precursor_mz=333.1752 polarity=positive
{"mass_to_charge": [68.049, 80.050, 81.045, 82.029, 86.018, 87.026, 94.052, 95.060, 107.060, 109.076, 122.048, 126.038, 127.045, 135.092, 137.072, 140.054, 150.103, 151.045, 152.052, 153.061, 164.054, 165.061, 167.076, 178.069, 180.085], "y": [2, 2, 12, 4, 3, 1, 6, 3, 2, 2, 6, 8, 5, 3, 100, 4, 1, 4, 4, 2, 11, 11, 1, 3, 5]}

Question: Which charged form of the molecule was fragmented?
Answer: [M+H]+
Question: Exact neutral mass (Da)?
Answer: 332.1671
Question: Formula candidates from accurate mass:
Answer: C15H29N2O2PS (-2.4 ppm), C17H24N4OS (+2.5 ppm), C9H23ClF2N8O (+8.4 ppm), C14H20N8O2 (-9.0 ppm); 36 CHNOPSFCl formulas within 10 ppm
Question: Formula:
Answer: C17H24N4OS
Question: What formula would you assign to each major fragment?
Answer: 180.085 C10H14NS+, 165.061 C9H11NS+, 164.054 C9H10NS+, 137.072 C7H9N2O+, 126.038 C6H8NS+, 122.048 C6H6N2O+, 94.052 C5H6N2+, 81.045 C4H5N2+
Question: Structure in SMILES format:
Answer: CCc1cc(C(=O)N2CCCC(c3nc(C)c(C)s3)C2)n(C)n1
Question: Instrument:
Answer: Bruker timsTOF Pro 2
Question: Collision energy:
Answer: 60 eV
Question: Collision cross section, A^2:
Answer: 180.3
